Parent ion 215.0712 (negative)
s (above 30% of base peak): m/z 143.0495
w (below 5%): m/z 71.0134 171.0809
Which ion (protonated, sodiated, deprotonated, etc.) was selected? [M-H]-
So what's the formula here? C13H12O3
What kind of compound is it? Benzenoids > Benzene and substituted derivatives
SMILES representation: CC(Oc1ccc2ccccc2c1)C(=O)O
Which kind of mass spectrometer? Orbitrap ID-X
CE: NCE 20%
